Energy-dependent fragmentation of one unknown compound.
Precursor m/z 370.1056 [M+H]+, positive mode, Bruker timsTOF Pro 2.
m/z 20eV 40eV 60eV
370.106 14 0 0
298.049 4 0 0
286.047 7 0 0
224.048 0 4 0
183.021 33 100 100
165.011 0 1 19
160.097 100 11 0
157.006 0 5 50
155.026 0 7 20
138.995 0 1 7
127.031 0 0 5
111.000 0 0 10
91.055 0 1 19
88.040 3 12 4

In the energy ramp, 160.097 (C7H14NO3+) starts as the base peak and 183.021 (C9H8ClO2+) ends as it.
{"formula": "C17H20ClNO6", "smiles": "C1(N(CC(=O)O)C(=O)Cc2cc(Cl)c3c(c2)OCCO3)CCOCC1"}
